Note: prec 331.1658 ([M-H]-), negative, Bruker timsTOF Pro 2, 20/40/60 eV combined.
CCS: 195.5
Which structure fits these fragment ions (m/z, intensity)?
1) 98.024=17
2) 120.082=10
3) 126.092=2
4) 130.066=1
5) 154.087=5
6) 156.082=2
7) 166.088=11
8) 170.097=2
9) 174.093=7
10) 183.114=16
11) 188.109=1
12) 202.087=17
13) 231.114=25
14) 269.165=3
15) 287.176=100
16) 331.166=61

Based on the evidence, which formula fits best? C18H24N2O4. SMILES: Cc1cc(C)c(C(=O)O)cc1NC(=O)C1CC(=O)N(CC(C)C)C1.
